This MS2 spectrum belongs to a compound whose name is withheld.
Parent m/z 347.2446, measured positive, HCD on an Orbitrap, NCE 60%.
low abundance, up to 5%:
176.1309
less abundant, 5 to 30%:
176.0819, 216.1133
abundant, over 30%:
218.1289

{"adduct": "[M+H]+", "formula": "C19H30N4O2", "groups": "aniline nitrogen, urea, pyridine, morpholine, pyrrolidine", "smiles": "N1(C(=O)NCc2cc(C)nc(N3CCCC3)c2)CCOC(C)(CC)C1"}
